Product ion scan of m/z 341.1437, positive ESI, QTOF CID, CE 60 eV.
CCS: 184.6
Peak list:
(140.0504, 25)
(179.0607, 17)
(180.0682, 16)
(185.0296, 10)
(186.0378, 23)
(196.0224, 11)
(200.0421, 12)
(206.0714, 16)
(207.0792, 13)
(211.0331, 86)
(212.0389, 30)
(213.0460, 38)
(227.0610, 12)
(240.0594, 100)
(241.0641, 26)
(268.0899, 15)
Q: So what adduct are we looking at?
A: [M+H]+
Q: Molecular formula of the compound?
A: C18H20N4OS
Q: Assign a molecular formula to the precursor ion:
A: C18H21N4OS+
Q: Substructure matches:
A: amide, benzene ring, thiophene, pyrimidine
Q: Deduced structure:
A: CCNC(=O)CN(CC)c1ncnc2sc(-c3ccccc3)cc12
